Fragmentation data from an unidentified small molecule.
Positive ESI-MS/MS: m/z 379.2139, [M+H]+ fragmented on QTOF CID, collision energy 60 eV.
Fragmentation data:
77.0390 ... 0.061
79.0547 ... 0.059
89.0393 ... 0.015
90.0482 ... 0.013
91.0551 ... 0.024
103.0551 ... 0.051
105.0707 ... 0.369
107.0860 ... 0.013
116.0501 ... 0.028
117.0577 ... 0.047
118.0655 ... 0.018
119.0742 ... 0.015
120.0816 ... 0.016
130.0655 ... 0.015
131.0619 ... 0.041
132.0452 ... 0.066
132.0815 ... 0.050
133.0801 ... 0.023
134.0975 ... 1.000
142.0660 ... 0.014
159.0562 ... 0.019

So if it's [M+H]+, the molecule itself is 379.2139 - 1.0073 = 378.2066 Da.
There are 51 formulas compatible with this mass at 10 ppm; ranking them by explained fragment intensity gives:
C15H26N10S +1.0 ppm, 100%
C21H31ClN2O2 -2.1 ppm, 100%
C17H27ClN8 +5.0 ppm, 100%
C19H30N4O2S -6.1 ppm, 100%
C22H26N4O2 +2.8 ppm, 99%
Fragment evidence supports C22H26N4O2 and C15H26N10S equally; accepted formula C22H26N4O2 at +2.8 ppm with RDBE 12.
Sub-formulas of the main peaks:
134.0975 C9H12N+, loss of C13H15N3O2
132.0815 C9H10N+, loss of C13H17N3O2
117.0577 C8H7N+, loss of C14H20N3O2
105.0707 C8H9+, loss of C14H18N4O2
103.0551 C8H7+, loss of C14H20N4O2
79.0547 C6H7+, loss of C16H20N4O2
77.0390 C6H5+, loss of C16H22N4O2; phenyl
Output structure Cc1cccc(C)c1NCc1nc(-c2ccc(CN3CCOCC3)cc2)no1, formula C22H26N4O2.
